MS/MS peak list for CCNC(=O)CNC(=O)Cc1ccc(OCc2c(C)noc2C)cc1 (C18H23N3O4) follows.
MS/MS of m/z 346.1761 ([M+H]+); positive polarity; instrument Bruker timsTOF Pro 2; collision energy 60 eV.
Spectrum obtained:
m/z 68.050; 38 C4H6N+ / 77.039; 12 C6H5+ / 82.066; 25 C5H8N+ / 103.087; 25 C4H11N2O+ / 106.041; 9 / 107.050; 94 C7H7O+ / 110.061; 100 C6H8NO+ / 133.029; 12 C8H5O2+
